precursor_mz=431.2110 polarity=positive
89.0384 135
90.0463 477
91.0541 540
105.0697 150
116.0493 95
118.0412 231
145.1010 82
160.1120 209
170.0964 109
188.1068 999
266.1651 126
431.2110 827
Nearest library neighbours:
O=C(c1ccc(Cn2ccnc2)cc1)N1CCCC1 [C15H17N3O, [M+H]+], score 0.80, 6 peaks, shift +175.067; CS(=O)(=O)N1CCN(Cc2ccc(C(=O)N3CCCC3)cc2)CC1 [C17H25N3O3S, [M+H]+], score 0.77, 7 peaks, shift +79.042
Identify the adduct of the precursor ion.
[M+H]+
Which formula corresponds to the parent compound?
C22H30N4O3S
Annotation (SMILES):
Cc1nn(Cc2ccc(C(=O)NCC3CC3)cc2)c(C)c1S(=O)(=O)N1CCCCC1
Name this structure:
N-(CYCLOPROPYLMETHYL)-4-{[3,5-DIMETHYL-4-(PIPERIDINE-1-SULFONYL)-1H-PYRAZOL-1-YL]METHYL}BENZAMIDE
MS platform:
Orbitrap ID-X, MSn scans merged into one pseudo-MS2
Energy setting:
NCE 20/30/40/60 merged
